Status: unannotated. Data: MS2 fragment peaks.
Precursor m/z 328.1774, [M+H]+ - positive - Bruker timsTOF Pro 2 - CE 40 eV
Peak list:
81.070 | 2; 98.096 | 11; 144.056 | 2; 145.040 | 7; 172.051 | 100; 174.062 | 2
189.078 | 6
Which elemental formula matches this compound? C17H21N5O2. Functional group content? amide; pyridine; piperidine; pyrazole. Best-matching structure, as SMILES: CC(=O)N1CCC(NC(=O)c2cnn(-c3ccncc3)c2)CC1C.
